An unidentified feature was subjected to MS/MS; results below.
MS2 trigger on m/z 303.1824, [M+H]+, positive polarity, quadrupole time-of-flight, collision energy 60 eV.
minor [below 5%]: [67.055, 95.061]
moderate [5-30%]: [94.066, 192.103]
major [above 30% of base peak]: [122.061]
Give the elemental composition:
C16H22N4O2
What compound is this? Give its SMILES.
Cc1cc(C(=O)NCc2nccn2C)c(C)n1C1CCOC1
